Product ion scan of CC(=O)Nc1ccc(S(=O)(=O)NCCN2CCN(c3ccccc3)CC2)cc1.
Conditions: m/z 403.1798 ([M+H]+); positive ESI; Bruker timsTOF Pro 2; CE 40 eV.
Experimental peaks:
[175.124]=1.00;[132.081]=0.73;[198.023]=0.62;[84.081]=0.54;[189.139]=0.42;[160.100]=0.37;[134.060]=0.37;[403.181]=0.33
Collision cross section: 204.6
